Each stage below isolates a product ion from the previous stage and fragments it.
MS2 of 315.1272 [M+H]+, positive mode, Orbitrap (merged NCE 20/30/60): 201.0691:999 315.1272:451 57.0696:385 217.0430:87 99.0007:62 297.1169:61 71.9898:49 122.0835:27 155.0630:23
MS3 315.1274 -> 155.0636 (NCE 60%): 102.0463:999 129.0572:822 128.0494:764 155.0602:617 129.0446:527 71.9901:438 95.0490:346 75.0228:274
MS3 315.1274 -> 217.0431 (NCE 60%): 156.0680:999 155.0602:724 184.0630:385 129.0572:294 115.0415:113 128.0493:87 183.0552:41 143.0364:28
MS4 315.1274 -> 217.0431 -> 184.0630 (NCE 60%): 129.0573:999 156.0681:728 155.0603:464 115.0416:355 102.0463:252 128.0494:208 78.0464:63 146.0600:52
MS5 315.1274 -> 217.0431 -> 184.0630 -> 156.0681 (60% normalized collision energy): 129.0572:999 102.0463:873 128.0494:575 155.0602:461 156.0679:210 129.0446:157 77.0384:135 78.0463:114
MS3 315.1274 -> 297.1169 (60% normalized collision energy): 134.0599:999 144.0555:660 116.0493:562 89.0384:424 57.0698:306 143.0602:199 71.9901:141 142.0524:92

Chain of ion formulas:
C16H19N4OS+ -(C9H8N2O)-> C7H11N2S+
C16H19N4OS+ -(H2O)-> C16H17N4S+
- Predicted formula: C16H18N4OS
- Compound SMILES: CC(C)CNc1nc(C(=O)Nc2cccc3[nH]ccc23)cs1
